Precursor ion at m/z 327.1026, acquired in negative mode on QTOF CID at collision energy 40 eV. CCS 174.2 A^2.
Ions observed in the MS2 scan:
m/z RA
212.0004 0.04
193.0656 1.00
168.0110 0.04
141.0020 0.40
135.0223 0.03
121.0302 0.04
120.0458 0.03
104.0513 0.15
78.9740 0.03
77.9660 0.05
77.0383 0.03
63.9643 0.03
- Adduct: [M-H]-
- Formula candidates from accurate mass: C10H16F4N6S (+1.7 ppm), C14H20N2O5S (+1.8 ppm), C12H22FO7P (+3.5 ppm); 68 CHNOPSFCl formulas within 10 ppm
- What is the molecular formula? C14H20N2O5S
- Which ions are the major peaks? 168.0110 C7H6NO2S-; 121.0302 C7H5O2-; 104.0513 C7H6N-; 77.9660 NO2S-; 63.9643 O2S-
- Report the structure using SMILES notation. CC1(C)CN(S(=O)(=O)NCc2cccc(C(=O)O)c2)CCO1
